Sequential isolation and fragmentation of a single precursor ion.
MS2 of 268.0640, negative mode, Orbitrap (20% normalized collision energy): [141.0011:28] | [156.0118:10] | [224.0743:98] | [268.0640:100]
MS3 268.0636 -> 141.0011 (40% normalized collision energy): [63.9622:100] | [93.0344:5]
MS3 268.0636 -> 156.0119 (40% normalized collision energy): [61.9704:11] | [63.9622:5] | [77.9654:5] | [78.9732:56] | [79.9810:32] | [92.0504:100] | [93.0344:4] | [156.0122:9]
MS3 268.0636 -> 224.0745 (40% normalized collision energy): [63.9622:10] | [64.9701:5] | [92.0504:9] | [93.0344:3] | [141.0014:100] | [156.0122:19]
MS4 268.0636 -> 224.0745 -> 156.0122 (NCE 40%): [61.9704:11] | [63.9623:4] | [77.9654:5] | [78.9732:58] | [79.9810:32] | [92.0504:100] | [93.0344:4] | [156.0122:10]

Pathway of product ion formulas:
C12H14NO4S- -(C6H9NO2)-> C6H5O2S-
C12H14NO4S- -(C6H8O2)-> C6H6NO2S-
C12H14NO4S- -(CO2)-> C11H14NO2S- -(C5H8)-> C6H6NO2S-
Q: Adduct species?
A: [M-H]-
Q: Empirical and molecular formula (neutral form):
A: C12H15NO4S
Q: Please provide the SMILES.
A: O=C(O)C1CCN(S(=O)(=O)c2ccccc2)CC1
